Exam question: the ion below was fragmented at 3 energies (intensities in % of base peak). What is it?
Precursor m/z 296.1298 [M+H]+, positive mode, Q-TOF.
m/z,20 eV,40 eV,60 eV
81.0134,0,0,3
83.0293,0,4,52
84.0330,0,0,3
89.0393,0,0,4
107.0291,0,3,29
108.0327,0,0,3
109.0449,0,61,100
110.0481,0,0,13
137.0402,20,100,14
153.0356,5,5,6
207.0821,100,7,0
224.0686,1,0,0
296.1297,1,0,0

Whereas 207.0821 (C12H12FO2+) is the most intense fragment under gentle conditions, 109.0449 (C7H6F+) prevails under harsh ones.
FRAGMENTS: 207.0821 C12H12FO2+; 137.0402 C8H6FO+; 109.0449 C7H6F+; 107.0291 C7H4F+
FORMULA: C15H18FNO4
SMILES: CN(CC(=O)O)C(=O)c1ccc(F)c(COCC2CC2)c1
